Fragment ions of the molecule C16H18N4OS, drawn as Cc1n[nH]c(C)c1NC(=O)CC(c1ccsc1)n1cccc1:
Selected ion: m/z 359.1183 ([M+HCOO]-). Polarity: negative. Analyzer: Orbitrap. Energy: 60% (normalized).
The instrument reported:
above 30% of base peak: 44.998 66.034 [C4H4N-]. 5-30%: 136.051 176.053 246.070 [C12H12N3OS-]. below 5%: 109.011 [C6H5S-] 134.990.
